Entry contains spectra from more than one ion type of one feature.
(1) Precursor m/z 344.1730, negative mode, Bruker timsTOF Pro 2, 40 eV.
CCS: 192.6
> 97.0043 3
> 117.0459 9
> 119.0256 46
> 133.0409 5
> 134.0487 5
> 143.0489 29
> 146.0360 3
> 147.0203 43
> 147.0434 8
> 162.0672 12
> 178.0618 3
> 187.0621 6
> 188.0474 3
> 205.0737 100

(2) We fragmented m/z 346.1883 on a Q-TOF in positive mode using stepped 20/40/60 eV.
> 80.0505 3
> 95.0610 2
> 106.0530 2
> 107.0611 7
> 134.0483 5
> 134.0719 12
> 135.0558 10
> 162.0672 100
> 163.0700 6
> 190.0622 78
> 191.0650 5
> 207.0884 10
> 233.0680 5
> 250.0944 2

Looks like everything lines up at 345.1803 from 344.1730 as [M-H]-; 345.1810 from 346.1883 as [M+H]+ neutral.
FORMULA: C17H23N5O3
FRAGMENTS: from the [M+H]+ precursor, 207.0884 C9H11N4O2+; 190.0622 C9H8N3O2+; 162.0672 C8H8N3O+; 135.0558 C7H7N2O+; 134.0719 C7H8N3+
SMILES: Cc1nn(CC(=O)NC(=O)NC2CCCCC2C)c(=O)c(C#N)c1C
